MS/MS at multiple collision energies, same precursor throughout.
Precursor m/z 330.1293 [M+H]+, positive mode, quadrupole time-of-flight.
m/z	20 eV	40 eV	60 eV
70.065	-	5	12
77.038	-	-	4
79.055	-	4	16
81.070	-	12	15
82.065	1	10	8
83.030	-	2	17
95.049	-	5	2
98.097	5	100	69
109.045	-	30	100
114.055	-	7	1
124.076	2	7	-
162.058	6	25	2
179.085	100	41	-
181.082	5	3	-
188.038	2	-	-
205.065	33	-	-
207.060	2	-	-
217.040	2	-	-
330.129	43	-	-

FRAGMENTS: 205.065 C7H13N2O3S+; 162.058 C6H12NO2S+; 109.045 C7H6F+; 98.097 C6H12N+; 82.065 C5H8N+; 81.070 C6H9+; 79.055 C6H7+; 70.065 C4H8N+
FORMULA: C14H20FN3O3S
NAME: N-[(3-fluorophenyl)methyl]-4-(sulfamoylmethyl)piperidine-1-carboxamide
SMILES: C1CN(C(=O)NCc2cccc(F)c2)CCC1CS(N)(=O)=O
